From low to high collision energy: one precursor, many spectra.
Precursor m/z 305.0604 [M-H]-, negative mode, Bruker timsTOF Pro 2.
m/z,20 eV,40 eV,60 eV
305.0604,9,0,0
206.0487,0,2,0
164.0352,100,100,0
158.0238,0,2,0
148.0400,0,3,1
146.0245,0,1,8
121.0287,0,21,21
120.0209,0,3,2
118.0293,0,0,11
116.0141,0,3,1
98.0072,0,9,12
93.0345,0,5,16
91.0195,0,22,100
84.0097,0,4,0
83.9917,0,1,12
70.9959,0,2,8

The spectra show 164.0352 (C8H6NO3-) as the strongest signal at low energy, with 91.0195 (C6H3O-) taking its place at high energy.
FRAGMENTS	164.0352 C8H6NO3-; 121.0287 C7H5O2-; 118.0293 C7H4NO-; 98.0072 C4H4NS-; 93.0345 C6H5O-; 91.0195 C6H3O-; 83.9917 C3H2NS-
FORMULA	C14H14N2O4S
SMILES	c1ncsc1CC(CO)NC(=O)c1ccc2c(c1)OCO2
